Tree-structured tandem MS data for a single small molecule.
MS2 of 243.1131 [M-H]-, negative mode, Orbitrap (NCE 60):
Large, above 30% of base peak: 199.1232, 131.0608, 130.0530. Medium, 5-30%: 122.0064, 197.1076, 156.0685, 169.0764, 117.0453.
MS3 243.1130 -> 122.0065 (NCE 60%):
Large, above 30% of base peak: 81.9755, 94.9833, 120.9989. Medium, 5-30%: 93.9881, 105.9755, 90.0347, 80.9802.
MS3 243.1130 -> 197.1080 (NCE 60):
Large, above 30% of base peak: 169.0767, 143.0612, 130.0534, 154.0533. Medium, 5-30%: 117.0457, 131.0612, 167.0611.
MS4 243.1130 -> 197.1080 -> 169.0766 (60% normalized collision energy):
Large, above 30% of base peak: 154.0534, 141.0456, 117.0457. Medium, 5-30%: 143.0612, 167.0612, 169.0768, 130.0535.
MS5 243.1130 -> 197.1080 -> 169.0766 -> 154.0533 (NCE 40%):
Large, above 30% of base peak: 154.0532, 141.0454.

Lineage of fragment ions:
C14H15N2O2- -(CH2O2)-> C13H13N2- -(C2H4)-> C11H9N2- -(CH3)-> C10H6N2-
{"formula": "C14H16N2O2", "smiles": "O=C(O)C1CCCCC1c1nc2ccccc2[nH]1"}
